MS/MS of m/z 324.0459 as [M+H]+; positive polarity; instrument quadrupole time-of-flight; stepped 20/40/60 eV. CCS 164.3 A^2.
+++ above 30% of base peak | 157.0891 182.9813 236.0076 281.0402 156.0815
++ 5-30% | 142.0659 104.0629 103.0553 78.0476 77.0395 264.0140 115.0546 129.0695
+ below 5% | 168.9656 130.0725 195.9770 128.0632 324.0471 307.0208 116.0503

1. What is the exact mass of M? 323.0382
2. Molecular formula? C12H14BrN5O
3. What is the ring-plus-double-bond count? 8
4. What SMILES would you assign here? c1(CNC(N)=O)cn(Cc2cccc(C)c2Br)nn1
